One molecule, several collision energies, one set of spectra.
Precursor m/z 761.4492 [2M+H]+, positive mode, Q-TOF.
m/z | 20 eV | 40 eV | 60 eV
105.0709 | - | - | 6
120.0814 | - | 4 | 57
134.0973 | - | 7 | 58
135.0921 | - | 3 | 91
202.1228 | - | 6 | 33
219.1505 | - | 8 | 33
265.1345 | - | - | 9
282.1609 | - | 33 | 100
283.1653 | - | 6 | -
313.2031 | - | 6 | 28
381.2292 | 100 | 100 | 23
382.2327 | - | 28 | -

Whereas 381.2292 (C22H29N4O2+) is the most intense fragment under gentle conditions, 282.1609 (C17H20N3O+) prevails under harsh ones.
FRAGMENTS: 381.2292 C22H29N4O2+, 313.2031 C18H25N4O+, 282.1609 C17H20N3O+, 219.1505 C13H19N2O+, 202.1228 C13H16NO+, 135.0921 C8H11N2+, 134.0973 C9H12N+, 120.0814 C8H10N+
FORMULA: C22H28N4O2
SMILES: CC1CCc2n[nH]cc2C1C(=O)NCc1ccccc1CN(C)C(=O)C1CC1
